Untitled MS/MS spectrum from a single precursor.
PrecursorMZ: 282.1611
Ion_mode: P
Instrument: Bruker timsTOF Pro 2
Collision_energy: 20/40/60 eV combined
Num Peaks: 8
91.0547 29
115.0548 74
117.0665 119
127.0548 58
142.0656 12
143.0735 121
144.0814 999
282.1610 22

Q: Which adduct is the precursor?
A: [M+H]+
Q: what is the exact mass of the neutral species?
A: 281.1528
Q: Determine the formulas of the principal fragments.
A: 144.0814 C10H10N+, 143.0735 C10H9N+, 127.0548 C10H7+, 115.0548 C9H7+
Q: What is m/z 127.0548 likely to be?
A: C10H7+
Q: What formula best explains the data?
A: C17H19N3O
Q: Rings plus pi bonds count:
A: 10
Q: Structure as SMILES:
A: N#CC1(C(=O)NCCc2c[nH]c3ccccc23)CCCC1
